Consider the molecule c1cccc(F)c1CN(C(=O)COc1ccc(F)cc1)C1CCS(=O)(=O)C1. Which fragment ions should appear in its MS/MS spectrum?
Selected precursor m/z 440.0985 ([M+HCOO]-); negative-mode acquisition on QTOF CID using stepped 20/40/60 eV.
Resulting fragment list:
> 95.0302;79
> 111.0253;686
> 218.0784;353
> 238.0693;29
> 276.0840;999
